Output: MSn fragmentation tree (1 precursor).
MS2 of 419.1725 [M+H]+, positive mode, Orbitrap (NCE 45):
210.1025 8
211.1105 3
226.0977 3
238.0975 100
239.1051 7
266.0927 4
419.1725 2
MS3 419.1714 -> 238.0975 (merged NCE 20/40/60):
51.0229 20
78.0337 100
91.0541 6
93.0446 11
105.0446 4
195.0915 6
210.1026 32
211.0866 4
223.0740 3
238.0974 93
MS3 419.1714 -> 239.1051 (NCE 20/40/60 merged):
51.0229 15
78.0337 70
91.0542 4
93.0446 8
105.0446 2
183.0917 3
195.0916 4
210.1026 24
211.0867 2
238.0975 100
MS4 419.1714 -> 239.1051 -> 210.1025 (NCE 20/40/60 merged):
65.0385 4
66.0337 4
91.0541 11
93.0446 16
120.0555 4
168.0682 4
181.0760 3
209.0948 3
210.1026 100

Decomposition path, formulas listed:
C23H23N4O4+ -(C9H11NO3)-> C14H12N3O+
C23H23N4O4+ -(C9H10NO3)-> C14H13N3O+ -(CHO)-> C13H12N3+
- What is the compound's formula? C23H22N4O4
- SMILES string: COc1ccc(OC)c(NC(=O)Cn2c(=O)n(-c3ccc(C)cc3)c3ncccc32)c1
- Identified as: N-(2,5-DIMETHOXYPHENYL)-2-[3-(4-METHYLPHENYL)-2-OXO-1H,2H,3H-IMIDAZO[4,5-B]PYRIDIN-1-YL]ACETAMIDE
